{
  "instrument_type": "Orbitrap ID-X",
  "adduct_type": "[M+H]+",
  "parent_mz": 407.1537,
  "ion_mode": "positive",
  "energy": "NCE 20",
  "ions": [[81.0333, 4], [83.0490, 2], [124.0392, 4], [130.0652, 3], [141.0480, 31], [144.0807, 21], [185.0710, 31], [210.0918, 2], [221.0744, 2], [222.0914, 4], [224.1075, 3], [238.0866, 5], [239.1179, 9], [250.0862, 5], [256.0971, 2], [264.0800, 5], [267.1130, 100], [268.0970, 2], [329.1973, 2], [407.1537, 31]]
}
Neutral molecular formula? C22H22N4O2S
Q: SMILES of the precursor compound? Cc1cc(C)nc(SCc2ccc(C(=O)NCCc3c[nH]c4ccccc34)o2)n1
